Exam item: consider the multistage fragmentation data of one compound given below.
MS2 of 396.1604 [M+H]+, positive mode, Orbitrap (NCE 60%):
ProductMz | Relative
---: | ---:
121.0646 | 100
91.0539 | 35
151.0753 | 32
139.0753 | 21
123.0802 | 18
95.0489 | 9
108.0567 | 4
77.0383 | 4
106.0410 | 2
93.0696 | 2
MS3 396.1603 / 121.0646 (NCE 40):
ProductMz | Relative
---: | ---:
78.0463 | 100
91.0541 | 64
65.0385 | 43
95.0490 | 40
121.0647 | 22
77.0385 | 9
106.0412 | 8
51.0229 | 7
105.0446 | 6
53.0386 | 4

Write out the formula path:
C23H23FNO4+, minus C15H14FNO3 gives C8H9O+
Formula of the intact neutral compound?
C23H22FNO4
Chemical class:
Diphenylethers
Propose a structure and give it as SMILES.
COc1ccc(OC)c(CN(C(C)=O)c2cc(F)ccc2Oc2ccccc2)c1
